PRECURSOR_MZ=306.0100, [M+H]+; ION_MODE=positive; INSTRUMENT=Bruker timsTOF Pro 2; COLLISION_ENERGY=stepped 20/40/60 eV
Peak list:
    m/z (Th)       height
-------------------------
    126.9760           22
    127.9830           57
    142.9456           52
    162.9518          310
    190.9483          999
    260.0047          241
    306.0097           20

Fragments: 260.0047 C11H9Cl2FNO+, 190.9483 C7H2Cl2FO+, 162.9518 C6H2Cl2F+
Neutral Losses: CH2O2 (formic acid (or H2O + CO)) to 260.0047
Formula: C12H10Cl2FNO3
Smiles: c1(Cl)cc(Cl)c(C(=O)N2CCCC2C(=O)O)cc1F
